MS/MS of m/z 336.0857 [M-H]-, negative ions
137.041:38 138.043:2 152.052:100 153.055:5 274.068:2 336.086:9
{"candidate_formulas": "C9H16ClF4N5O2 (+0.3 ppm), C13H20ClNO7 (+0.4 ppm), C17H14F3NO3 (+1.2 ppm), C12H17F6NOS (-1.6 ppm), C13H13F2N7S (+2.5 ppm); 82 CHNOPSFCl formulas within 10 ppm", "formula": "C17H14F3NO3", "fragments": "152.052 C8H7FNO-; 137.041 C8H6FO-", "smiles": "c1c(C)cc(C(=O)NC(CC(=O)O)c2ccc(F)cc2F)cc1F", "instrument": "Bruker timsTOF Pro 2", "collision_energy": "20/40/60 eV combined", "ccs": "189.5"}
